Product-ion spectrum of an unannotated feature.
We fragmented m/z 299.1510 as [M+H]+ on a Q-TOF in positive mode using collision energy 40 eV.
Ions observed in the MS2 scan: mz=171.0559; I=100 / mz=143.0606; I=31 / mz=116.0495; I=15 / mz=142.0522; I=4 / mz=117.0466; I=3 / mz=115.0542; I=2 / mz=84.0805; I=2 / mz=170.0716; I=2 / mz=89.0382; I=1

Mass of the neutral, [M+H]+ basis: 299.1510 - 1.0073 = 298.1437 Da
Of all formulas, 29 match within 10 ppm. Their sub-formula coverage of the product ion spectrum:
C16H18N4O2 +2.5 ppm, 98%
C8H22N6O4S +4.7 ppm, 86%
C9H15FN10O +7.7 ppm, 100%
Tie-break: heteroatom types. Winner C16H18N4O2 (+2.5 ppm, RDBE 10); runner-up C9H15FN10O needs more element kinds.
How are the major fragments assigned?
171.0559 C10H7N2O+, loss of C6H12N2O
143.0606 C9H7N2+, loss of C7H12N2O2
142.0522 C9H6N2+, loss of C7H13N2O2
117.0466 C7H5N2+, loss of C9H14N2O2
116.0495 C8H6N+, loss of C8H13N3O2
Spectrum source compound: C1(=O)NCCCCC1NC(=O)c1ccc(-n2cccn2)cc1, C16H18N4O2.
